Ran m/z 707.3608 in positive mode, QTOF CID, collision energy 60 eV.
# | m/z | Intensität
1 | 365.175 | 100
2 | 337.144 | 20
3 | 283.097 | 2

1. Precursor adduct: [2M+Na]+
2. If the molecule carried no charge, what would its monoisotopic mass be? 342.1856
3. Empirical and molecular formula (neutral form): C19H23FN4O
